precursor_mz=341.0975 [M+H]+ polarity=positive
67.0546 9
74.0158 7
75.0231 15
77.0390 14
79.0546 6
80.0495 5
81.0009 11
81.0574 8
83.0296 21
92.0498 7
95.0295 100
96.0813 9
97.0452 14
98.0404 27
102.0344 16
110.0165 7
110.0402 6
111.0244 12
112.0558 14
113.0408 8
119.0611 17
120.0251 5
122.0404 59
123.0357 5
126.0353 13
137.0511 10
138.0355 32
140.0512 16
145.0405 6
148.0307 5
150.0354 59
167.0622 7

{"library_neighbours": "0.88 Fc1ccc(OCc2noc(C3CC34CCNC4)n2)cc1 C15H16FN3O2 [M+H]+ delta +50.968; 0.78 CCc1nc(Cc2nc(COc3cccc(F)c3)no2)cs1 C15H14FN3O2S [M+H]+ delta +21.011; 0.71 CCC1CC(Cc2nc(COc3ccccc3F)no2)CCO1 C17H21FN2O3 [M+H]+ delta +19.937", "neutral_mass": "340.0893", "formula": "C15H17FN2O4S", "fragments": "95.0295 C6H4F+; 83.0296 C5H4F+; 75.0231 C6H3+", "diagnostic_ions": "77.0390 = phenyl", "smiles": "c1cc(F)cc(OCc2noc(CC3(CS(C)(=O)=O)CC3)n2)c1", "instrument": "Bruker timsTOF Pro 2", "collision_energy": "60 eV", "ccs": "171.7"}
